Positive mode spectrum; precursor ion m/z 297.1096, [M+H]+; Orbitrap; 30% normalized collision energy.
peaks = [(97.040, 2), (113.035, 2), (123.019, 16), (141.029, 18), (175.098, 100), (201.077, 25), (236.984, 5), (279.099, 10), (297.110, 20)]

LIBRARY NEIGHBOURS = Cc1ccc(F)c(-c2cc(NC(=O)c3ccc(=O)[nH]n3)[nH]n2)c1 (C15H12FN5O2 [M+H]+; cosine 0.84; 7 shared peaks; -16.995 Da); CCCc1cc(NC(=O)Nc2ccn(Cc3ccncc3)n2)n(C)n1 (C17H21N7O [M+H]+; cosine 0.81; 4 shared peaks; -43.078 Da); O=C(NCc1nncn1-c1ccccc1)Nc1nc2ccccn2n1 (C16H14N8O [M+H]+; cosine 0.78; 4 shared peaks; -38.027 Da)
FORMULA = C14H12N6O2
FRAGMENTS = 279.099 C14H11N6O+; 201.077 C10H9N4O+; 175.098 C9H11N4+; 123.019 C5H3N2O2+
SMILES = Cc1nc(-c2cccc(NC(=O)c3ccc(=O)[nH]n3)c2)n[nH]1
NAME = N-[3-(5-methyl-1H-1,2,4-triazol-3-yl)phenyl]-6-oxo-1,6-dihydropyridazine-3-carboxamide
